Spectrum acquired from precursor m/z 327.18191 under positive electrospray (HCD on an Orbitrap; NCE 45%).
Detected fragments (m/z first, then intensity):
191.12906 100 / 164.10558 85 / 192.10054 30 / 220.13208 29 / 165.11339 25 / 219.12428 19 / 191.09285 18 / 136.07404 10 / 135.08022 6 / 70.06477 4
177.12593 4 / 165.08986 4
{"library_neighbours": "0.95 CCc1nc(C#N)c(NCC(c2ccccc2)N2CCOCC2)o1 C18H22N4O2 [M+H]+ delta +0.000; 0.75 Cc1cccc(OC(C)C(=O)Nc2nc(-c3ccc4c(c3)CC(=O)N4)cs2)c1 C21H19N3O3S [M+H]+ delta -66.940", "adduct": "[M+H]+", "neutral_mass": "326.1743", "candidate_formulas": "C10H24ClFN8O (+0.2 ppm), C18H22N4O2 (+1.1 ppm), C17H27ClN2O2 (-4.5 ppm); 15 CHNOPSFCl formulas within 5 ppm", "formula": "C18H22N4O2", "smiles": "Cc1cccc(OC(C)C(=O)Nc2cc(N3CCCC3)ncn2)c1"}
